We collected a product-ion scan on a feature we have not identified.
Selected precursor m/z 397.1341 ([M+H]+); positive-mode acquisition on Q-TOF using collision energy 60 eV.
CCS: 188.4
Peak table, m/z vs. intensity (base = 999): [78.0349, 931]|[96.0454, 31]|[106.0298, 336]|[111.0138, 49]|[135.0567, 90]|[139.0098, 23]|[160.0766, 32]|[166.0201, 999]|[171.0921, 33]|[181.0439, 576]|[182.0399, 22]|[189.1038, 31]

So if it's [M+H]+, the molecule itself is 397.1341 - 1.0073 = 396.1268 Da.
Accurate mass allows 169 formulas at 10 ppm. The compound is C20H20N4O3S (+3.1 ppm, 13 rings plus double bonds).
Fragment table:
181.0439 C8H9N2OS+, loss of C12H12N2O2
171.0921 C11H11N2+, loss of C9H10N2O3S
166.0201 C7H6N2OS+, loss of C13H15N2O2
160.0766 C10H10NO+, loss of C10H11N3O2S
135.0567 C7H7N2O+, loss of C13H14N2O2S
106.0298 C6H4NO+, loss of C14H17N3O2S
78.0349 C5H4N+, loss of C15H17N3O3S
Possible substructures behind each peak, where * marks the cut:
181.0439 *Nc1nc2c(OC)cccc2s1
166.0201 *Nc1nc2c(O*)cccc2s1
106.0298 *C(=O)c1ccccn1
78.0349 *c1ccccn1
Which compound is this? N-(4-methoxy-1,3-benzothiazol-2-yl)-1-(pyridine-2-carbonyl)piperidine-4-carboxamide, C20H20N4O3S, SMILES COc1cccc2sc(NC(=O)C3CCN(C(=O)c4ccccn4)CC3)nc12.
